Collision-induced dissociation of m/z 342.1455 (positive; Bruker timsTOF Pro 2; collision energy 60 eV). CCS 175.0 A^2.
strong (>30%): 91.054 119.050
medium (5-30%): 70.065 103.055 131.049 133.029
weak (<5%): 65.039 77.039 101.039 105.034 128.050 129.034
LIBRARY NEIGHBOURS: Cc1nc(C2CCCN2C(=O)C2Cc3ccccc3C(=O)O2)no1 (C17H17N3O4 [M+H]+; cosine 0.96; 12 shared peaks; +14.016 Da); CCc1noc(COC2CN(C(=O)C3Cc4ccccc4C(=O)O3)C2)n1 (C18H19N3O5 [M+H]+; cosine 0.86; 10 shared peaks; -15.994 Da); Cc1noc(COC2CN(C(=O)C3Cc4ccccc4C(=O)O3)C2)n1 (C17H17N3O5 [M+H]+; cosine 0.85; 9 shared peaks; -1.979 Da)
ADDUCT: [M+H]+
FORMULA: C18H19N3O4
SMILES: O=C1OC(C(=O)N2CCCC2c2noc(CC)n2)Cc2ccccc21
